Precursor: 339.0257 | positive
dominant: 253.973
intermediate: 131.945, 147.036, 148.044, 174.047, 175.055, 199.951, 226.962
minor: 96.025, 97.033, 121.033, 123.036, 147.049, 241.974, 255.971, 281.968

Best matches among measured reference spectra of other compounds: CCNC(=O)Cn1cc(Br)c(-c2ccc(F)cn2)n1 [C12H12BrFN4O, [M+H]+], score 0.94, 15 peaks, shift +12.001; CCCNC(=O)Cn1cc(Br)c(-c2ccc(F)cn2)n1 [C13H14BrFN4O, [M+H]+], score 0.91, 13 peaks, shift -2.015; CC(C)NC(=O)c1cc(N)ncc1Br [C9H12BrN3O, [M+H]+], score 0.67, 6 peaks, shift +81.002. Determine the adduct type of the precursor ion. [M+H]+. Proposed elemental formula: C13H12BrFN4O. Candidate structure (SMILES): O=C(Cn1cc(Br)c(-c2ccc(F)cn2)n1)NC1CC1. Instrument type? Bruker timsTOF Pro 2. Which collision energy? 40 eV. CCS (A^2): 169.9.
